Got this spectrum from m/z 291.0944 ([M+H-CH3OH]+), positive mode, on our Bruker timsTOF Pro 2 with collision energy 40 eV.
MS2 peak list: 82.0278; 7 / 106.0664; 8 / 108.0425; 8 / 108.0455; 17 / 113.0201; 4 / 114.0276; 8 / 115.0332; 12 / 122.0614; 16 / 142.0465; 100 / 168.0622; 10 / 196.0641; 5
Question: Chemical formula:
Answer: C16H16F2N2O3
Question: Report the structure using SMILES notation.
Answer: C#CC(COC)NC(=O)C1CC(=O)N(c2ccc(F)c(F)c2)C1
